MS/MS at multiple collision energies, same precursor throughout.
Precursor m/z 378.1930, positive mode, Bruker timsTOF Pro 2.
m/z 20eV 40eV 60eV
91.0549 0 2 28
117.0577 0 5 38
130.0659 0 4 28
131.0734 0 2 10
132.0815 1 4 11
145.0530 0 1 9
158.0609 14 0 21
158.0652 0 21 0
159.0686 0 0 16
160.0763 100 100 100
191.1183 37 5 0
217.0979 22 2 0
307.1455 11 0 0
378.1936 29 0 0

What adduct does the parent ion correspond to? [M+H]+. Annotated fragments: 217.0979 C12H13N2O2+; 191.1183 C11H15N2O+; 160.0763 C10H10NO+; 159.0686 C8H7N4+; 158.0609 C10H8NO+; 132.0815 C9H10N+; 131.0734 C9H9N+; 130.0659 C9H8N+. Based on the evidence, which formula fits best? C21H23N5O2. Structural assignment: COc1cccc(N2CCN(C(=O)c3cn(-c4ccc(C)cc4)nn3)CC2)c1.
